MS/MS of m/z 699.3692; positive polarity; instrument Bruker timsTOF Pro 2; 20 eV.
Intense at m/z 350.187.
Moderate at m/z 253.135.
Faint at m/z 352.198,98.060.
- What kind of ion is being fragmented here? [2M+H]+
- Best-fit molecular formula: C18H24FN3O3
- Which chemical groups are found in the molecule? urea, benzene ring, aryl fluoride
- Putative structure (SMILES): C(C)(NC(=O)NCc1ccc(OC(C)C)c(F)c1)c1c(C)noc1C
- State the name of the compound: 3-[1-(3,5-dimethyl-1,2-oxazol-4-yl)ethyl]-1-{[3-fluoro-4-(propan-2-yloxy)phenyl]methyl}urea
